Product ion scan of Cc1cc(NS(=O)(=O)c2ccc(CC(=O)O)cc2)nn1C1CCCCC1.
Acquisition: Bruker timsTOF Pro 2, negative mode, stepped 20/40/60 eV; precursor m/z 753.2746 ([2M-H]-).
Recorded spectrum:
+ (≤ 5 %): 376.133 [C18H22N3O4S-] | ++ (5–30 %): 154.009 [C5H4N3OS-] 241.090 | +++ (> 30 %): 332.144 [C17H22N3O2S-]
Collision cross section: 258.5
